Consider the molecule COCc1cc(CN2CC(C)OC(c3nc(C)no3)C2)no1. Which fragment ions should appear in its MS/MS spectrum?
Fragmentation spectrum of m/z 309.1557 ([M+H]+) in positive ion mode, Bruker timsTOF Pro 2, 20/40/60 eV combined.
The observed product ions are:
(69.0447) 13
(70.0647) 3
(83.0238) 5
(84.0805) 7
(111.0557) 6
(112.0760) 40
(135.0921) 2
(183.1133) 2
(195.1135) 12
(196.1087) 100
(225.1243) 14
(309.1558) 65
CCS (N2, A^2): 179.6
